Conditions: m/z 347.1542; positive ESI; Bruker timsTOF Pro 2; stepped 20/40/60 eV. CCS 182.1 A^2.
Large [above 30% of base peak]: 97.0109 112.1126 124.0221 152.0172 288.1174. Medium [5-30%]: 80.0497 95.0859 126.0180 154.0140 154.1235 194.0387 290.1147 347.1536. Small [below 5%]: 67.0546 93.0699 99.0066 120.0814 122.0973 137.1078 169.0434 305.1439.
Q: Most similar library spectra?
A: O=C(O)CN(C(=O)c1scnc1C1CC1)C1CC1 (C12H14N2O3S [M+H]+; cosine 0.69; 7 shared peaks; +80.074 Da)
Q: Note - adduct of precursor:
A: [M+H]+
Q: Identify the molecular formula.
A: C17H22N4O2S
Q: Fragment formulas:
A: 288.1174 C15H18N3OS+, 154.1235 C9H16NO+, 124.0221 C6H6NS+, 112.1126 C7H14N+, 95.0859 C7H11+
Q: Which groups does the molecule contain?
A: amide, thiazole
Q: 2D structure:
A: CC(=O)NC1(c2noc(-c3scnc3C3CC3)n2)CCCCCC1
